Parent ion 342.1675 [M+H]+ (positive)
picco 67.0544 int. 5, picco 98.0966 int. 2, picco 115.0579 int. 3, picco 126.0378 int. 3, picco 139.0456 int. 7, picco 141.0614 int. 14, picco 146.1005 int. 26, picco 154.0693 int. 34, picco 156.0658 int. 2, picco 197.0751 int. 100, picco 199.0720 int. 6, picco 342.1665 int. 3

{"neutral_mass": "341.1596", "formula": "C16H27N3OS2", "fragments": "197.0751 C9H13N2OS+, 154.0693 C8H12NS+, 146.1005 C7H16NS+", "name": "3-[2-(4-ethyl-5-methyl-1,3-thiazol-2-yl)ethyl]-1-methyl-1-[3-(methylsulfanyl)cyclopentyl]urea", "smiles": "CCc1nc(CCNC(=O)N(C)C2CCC(SC)C2)sc1C", "instrument": "Bruker timsTOF Pro 2", "collision_energy": "stepped 20/40/60 eV", "ccs": "182.9"}
